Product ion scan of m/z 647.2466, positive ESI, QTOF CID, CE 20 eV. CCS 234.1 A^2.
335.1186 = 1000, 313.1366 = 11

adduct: [2M+Na]+
formula: C15H18F2N2O3
